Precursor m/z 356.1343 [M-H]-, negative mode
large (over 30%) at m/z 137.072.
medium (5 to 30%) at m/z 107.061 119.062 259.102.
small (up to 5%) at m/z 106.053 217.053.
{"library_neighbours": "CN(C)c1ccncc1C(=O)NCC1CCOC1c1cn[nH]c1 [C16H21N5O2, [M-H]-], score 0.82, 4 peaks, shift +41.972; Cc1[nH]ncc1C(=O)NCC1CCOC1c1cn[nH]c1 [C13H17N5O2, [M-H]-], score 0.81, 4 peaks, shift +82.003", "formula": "C15H18F3N5O2", "fragments": "137.072 C7H9N2O-, 119.062 C7H7N2-, 107.061 C6H7N2-", "smiles": "Cc1nn(CC(F)(F)F)cc1C(=O)NCC1CCOC1c1cn[nH]c1", "instrument": "Bruker timsTOF Pro 2", "collision_energy": "40 eV", "ccs": "177.6"}
